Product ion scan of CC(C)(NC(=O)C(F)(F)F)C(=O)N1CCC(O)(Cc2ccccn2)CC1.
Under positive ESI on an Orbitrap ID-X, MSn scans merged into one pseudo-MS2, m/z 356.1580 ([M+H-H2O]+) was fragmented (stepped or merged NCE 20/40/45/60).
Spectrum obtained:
- +++ (above 30% of base peak): 158.096 [C11H12N+]
- ++ (5-30%): 93.057 [C6H7N+] / 117.057 [C8H7N+] / 130.065 [C9H8N+] / 141.057 / 142.065 [C10H8N+] / 143.073 [C10H9N+] / 146.096 [C10H12N+] / 356.158 [C17H21F3N3O2+]
- + (below 5%): 131.073 [C9H9N+] / 144.081 [C10H10N+] / 154.047 [C5H7F3NO+]
